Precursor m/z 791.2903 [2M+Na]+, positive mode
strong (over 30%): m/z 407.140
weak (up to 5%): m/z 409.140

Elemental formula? C21H24N2O3S
What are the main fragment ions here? 407.140 C21H24N2NaO3S+
Instrument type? Bruker timsTOF Pro 2
Which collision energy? 40 eV
CCS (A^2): 272.2
